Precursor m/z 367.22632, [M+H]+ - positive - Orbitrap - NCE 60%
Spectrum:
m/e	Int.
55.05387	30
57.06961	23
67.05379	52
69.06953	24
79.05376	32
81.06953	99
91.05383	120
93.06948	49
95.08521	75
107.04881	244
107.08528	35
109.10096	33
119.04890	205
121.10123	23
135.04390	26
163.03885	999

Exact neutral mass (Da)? 366.2195. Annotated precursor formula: C24H31O3+. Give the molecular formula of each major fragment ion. 163.03885 C9H7O3+, 119.04890 C8H7O+, 109.10096 C8H13+, 107.08528 C8H11+, 95.08521 C7H11+, 93.06948 C7H9+, 81.06953 C6H9+, 67.05379 C5H7+. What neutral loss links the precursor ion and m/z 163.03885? C15H24. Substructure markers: 69.06953 = prenyl cation. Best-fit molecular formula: C24H30O3. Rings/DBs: 10. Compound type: Prenol lipids. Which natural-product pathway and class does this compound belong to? Shikimates and Phenylpropanoids > Coumarins > Simple coumarins. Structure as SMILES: CC(C)=CCCC(C)=CCCC(C)=CCOc1ccc2ccc(=O)oc2c1. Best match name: Umbelliprenin. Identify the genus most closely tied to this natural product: Ferula.
